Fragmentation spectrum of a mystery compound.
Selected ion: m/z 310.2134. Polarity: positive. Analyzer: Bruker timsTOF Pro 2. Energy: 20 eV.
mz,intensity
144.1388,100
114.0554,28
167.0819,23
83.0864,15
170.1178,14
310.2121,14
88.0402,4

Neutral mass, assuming [M+H]+: 310.2134 - 1.0073 = 309.2061 Da.
There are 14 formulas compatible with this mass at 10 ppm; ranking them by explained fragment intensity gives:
C16H27N3O3 +2.9 ppm, 89%
C10H28N7O2P +6.2 ppm, 77%
C9H24FN9O2 +7.8 ppm, 77%
C9H27N9OS +0.6 ppm, 67%
C11H28ClN7O +5.6 ppm, 67%
Selected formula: C16H27N3O3 (error +2.9 ppm, RDBE 5).
Explaining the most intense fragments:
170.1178 C9H16NO2+, loss of C7H12N2O
167.0819 C8H11N2O2+, loss of C8H17NO
144.1388 C8H18NO+, loss of C8H10N2O2
114.0554 C5H8NO2+, loss of C11H20N2O
88.0402 C3H6NO2+, loss of C13H22N2O
83.0864 C6H11+, loss of C10H17N3O3
Portions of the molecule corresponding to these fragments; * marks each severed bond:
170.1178 *C(=O)N1CCOCC1CC(C)C
167.0819 *C(=O)NCCc1c(C)noc1C
144.1388 *N1CCOCC1CC(C)C
114.0554 *C(=O)N1CCOCC1*
All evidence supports C16H27N3O3 with the connectivity Cc1noc(C)c1CCNC(=O)N1CCOCC1CC(C)C.
